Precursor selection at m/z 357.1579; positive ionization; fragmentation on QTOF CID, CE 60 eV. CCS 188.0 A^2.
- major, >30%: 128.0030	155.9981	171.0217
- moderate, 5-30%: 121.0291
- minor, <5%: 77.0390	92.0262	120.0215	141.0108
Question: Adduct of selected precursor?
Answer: [M+H]+
Question: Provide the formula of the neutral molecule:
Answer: C17H25ClN2O4
Question: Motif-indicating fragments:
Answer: 77.0390 = phenyl
Question: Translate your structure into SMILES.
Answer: CCCOc1c(Cl)cc(CN2CCOC(C)C2C(N)=O)cc1OC
